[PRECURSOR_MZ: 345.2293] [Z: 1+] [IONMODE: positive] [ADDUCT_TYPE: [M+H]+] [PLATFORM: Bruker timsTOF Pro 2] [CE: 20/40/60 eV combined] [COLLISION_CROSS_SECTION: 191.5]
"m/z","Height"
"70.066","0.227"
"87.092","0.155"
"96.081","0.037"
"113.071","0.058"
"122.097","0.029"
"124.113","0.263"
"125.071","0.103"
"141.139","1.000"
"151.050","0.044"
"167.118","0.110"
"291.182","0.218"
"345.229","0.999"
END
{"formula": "C19H28N4O2", "smiles": "O=C(NCc1ccnc(OCC2CC2)c1)NC1CCN(CC2CC2)C1"}
